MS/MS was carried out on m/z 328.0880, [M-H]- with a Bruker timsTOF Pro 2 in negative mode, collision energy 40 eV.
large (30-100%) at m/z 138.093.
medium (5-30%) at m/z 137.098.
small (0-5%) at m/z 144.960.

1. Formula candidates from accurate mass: C16H21Cl2NO2 (+1.0 ppm), C10H19NO11 (-1.6 ppm), C15H15N5O2S (+1.9 ppm), C9H17ClF5N3O2 (+7.1 ppm); 64 CHNOPSFCl formulas within 10 ppm
2. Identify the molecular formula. C16H21Cl2NO2
3. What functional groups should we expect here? amide; alcohol; benzene ring; aryl chloride
4. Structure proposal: O=C(NC(CCO)C1CCCCC1)c1ccc(Cl)cc1Cl
